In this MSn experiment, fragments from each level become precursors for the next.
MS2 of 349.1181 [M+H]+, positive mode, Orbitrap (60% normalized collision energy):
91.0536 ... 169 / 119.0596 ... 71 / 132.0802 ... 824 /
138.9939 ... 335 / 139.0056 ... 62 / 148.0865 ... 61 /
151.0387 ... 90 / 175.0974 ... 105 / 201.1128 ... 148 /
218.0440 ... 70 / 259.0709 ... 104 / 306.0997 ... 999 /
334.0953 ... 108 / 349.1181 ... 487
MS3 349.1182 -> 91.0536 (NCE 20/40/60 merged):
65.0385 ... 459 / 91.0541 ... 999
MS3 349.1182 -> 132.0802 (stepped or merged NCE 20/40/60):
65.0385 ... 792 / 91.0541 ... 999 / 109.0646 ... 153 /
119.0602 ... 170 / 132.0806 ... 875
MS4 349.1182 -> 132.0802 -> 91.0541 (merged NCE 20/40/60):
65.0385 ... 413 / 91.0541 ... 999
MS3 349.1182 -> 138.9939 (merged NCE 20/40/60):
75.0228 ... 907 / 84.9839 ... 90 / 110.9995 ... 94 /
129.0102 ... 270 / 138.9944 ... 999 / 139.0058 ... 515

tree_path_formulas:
C20H17N2O4+ -(C13H10N2O4)-> C7H7+
Which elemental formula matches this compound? C20H16N2O4. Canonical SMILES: COc1ccc2c(=O)c3c(=O)n(-c4ccc(C)cc4)c(C)nc3oc2c1.
